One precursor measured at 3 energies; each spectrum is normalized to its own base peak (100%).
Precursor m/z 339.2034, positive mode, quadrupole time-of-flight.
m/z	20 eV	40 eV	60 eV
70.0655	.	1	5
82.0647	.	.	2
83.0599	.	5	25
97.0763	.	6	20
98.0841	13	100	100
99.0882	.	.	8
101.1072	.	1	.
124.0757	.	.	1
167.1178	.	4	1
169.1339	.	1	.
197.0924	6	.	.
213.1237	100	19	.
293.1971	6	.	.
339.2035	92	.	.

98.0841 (C5H10N2+) becomes the base peak at high energy, while 213.1237 (C10H17N2O3+) holds that role at low energy.
In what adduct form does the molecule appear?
[M+H]+
What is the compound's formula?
C16H26N4O4
Propose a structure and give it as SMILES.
CC(C)(C)c1nc(CN2CCN(C3(C(=O)O)CCOC3)CC2)no1
